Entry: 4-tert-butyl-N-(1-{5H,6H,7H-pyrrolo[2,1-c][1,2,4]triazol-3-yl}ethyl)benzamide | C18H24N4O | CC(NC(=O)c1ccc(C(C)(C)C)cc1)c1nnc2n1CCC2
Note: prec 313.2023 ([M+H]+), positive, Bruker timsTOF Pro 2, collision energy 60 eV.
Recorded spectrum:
strong (>30%): 91.0546 105.0704 110.0718 118.0781 146.0734 161.0972
medium (5-30%): 103.0546 108.0561 115.0546 117.0705 133.1020 136.0878
